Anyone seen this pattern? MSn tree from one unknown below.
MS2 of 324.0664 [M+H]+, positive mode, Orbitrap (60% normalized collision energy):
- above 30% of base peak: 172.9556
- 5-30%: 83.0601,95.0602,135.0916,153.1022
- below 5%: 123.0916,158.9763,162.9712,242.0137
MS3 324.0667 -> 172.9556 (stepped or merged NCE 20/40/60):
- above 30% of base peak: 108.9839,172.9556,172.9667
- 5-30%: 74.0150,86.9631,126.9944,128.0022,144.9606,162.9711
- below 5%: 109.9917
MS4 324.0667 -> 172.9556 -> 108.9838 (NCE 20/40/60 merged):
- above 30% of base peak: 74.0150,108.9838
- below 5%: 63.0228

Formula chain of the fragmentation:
C15H16Cl2N3O+ -(C8H13N3)-> C7H3Cl2O+ -(CHClO)-> C6H2Cl+
1. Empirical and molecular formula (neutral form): C15H15Cl2N3O
2. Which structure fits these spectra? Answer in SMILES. Cc1cnn(CC2CN(C(=O)c3cc(Cl)cc(Cl)c3)C2)c1
3. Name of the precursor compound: 1-{[1-(3,5-dichlorobenzoyl)azetidin-3-yl]methyl}-4-methyl-1H-pyrazole
